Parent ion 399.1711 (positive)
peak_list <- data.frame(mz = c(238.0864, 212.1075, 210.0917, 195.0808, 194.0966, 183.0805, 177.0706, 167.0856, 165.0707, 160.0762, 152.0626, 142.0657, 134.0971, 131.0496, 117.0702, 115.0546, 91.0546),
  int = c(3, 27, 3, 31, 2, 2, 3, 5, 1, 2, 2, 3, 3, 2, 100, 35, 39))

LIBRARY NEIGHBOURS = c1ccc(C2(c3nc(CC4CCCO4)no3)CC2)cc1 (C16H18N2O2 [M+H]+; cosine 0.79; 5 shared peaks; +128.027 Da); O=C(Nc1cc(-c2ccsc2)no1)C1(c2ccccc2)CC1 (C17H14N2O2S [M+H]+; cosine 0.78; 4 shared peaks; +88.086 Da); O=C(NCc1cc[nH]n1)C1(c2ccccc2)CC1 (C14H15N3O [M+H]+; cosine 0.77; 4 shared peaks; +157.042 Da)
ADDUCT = [M+H]+
CANDIDATE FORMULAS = C25H22N2O3 (+2.0 ppm), C22H29ClF2S (-2.1 ppm), C17H23F5N2O3 (+2.4 ppm), C16H28ClFN2O6 (+4.6 ppm); 116 CHNOPSFCl formulas within 10 ppm
FORMULA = C25H22N2O3
FRAGMENTS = 117.0702 C9H9+; 115.0546 C9H7+; 91.0546 C7H7+
GROUPS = amide; benzene ring
SMILES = O=C(NCC1Cc2ccccc21)C(=O)Nc1cccc(-c2ccc3c(c2)CCO3)c1
INSTRUMENT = Bruker timsTOF Pro 2
COLLISION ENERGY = 40 eV
CCS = 195.8
